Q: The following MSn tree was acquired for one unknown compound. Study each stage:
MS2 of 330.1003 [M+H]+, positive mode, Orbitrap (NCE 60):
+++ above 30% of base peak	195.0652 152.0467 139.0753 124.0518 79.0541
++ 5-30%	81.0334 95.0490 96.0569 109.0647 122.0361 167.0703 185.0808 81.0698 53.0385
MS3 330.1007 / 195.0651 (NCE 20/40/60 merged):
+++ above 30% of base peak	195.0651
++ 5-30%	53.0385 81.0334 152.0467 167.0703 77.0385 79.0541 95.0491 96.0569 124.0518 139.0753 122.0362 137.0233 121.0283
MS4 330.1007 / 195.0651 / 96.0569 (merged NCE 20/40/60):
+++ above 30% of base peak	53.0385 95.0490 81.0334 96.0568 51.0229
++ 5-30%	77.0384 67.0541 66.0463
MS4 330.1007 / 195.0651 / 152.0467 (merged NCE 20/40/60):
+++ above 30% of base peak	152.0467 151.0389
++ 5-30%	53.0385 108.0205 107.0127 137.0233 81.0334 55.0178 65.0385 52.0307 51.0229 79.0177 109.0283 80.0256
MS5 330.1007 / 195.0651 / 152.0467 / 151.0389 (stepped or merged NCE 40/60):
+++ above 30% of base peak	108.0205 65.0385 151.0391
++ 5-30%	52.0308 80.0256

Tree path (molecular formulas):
C14H20NO6S+, minus C4H9NO2S gives C10H11O4+, minus C2H3O gives C8H8O3+, minus H gives C8H7O3+
Formula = C14H19NO6S
Smiles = COc1cc(C(=O)NC2CCS(=O)(=O)C2)cc(OC)c1OC
